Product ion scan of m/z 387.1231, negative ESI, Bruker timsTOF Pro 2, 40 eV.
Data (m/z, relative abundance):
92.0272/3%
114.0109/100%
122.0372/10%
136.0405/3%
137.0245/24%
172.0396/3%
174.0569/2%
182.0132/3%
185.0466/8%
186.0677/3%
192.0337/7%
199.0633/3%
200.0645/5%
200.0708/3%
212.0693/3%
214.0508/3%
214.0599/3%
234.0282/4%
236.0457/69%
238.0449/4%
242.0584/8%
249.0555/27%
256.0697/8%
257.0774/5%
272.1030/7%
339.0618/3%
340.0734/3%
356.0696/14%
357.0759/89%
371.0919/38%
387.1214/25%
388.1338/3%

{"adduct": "[M-H]-", "neutral_mass": "388.1302", "formula": "C19H21ClN4O3", "groups": "amide, methoxy, benzene ring, pyrazole, aryl chloride", "smiles": "COc1ccc(Cn2ncc(C)c2NC(=O)c2cc(Cl)cn2C)cc1OC"}
